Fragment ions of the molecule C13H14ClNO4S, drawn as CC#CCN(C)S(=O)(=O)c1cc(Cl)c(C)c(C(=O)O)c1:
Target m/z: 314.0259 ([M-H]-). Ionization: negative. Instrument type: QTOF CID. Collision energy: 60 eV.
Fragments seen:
64.970:999[HO2S-] 93.997:704[CH4NO2S-] 63.961:350[O2S-] 218.005:325[C8H9ClNO2S-] 91.981:175[CH2NO2S-] 141.011:170[C7H6ClO-] 188.981:123
